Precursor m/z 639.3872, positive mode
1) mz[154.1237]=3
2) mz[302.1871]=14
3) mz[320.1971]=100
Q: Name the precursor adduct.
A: [2M+H]+
Q: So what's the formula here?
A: C17H25N3O3
Q: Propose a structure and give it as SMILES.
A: C1(NC(=O)c2noc3c2CCCC3)CCC(=O)NC1C(C)(C)C
Q: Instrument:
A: Bruker timsTOF Pro 2
Q: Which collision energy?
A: 40 eV
Q: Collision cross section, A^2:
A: 240.4
